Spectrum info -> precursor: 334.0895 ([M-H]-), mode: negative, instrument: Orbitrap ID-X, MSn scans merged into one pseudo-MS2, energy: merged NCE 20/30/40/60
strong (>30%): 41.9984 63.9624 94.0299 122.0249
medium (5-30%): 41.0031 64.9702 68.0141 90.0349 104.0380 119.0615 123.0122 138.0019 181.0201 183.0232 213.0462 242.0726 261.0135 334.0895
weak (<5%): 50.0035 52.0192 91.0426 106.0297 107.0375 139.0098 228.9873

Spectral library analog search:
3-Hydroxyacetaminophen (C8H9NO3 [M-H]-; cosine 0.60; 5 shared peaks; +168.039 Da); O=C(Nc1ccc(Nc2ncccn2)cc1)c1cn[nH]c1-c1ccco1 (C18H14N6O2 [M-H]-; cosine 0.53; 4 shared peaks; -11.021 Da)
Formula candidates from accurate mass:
C11H23ClFNO5S (-0.5 ppm), C12H21N3O4S2 (-1.7 ppm), C20H14FNO3 (+3.0 ppm), C11H21Cl2F2N3O2 (-3.3 ppm); 41 CHNOPSFCl formulas within 5 ppm
Give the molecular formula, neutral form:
C12H21N3O4S2
Assign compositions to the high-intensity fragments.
261.0135 C9H11NO4S2-; 213.0462 C9H11NO3S-; 181.0201 C8H7NO2S-; 138.0019 C6H4NOS-; 123.0122 C3H7O3S-; 90.0349 C6H4N-; 63.9624 O2S-; 41.0031 C2HO-
Proposed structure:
CN=S(=O)(c1ccc(NS(=O)(=O)CCOC)cc1)N(C)C
